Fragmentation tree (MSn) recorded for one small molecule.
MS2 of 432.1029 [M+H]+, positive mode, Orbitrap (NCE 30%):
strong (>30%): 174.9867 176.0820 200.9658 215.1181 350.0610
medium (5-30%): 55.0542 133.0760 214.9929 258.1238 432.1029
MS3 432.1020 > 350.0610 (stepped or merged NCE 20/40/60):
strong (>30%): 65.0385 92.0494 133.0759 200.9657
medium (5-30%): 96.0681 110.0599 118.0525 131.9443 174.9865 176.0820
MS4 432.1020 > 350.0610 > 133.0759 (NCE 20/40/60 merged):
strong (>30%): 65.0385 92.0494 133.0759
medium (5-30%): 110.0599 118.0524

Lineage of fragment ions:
C19H23BrN5O2+ -(C5H6O)-> C14H17BrN5O+ -(C6H8BrN3O)-> C8H9N2+
Question: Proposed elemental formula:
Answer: C19H22BrN5O2
Question: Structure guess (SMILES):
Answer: CC(=NNC(=O)c1c(Br)c(C)nn1C)c1cccc(NC(=O)C2CCC2)c1
